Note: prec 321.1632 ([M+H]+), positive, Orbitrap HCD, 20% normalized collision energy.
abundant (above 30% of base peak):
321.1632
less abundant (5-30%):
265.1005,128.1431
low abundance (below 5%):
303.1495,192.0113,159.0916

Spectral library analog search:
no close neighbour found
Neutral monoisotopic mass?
320.1558
Formulas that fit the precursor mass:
C17H24N2O2S (+0.2 ppm), C17H21F5 (-1.3 ppm), C15H26FO4P (+2.0 ppm), C12H25ClN6S (+2.9 ppm); 15 CHNOPSFCl formulas within 5 ppm
Based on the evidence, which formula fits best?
C17H24N2O2S
Which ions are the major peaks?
265.1005 C13H17N2O2S+; 128.1431 C8H18N+
What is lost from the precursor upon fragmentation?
C4H8 (butene) to 265.1005
Substructures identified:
sulfonamide; benzene ring; pyridine
Report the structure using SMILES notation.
CCCCN(CCCC)S(=O)(=O)c1cccc2cccnc12
